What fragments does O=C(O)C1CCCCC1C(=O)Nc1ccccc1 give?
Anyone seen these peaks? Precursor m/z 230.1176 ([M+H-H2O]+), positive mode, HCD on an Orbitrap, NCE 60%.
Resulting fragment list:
120.044 273
95.049 764
94.065 139
92.049 999
81.070 462
79.054 125
77.038 206
65.038 81
55.054 209
53.038 86
51.023 33
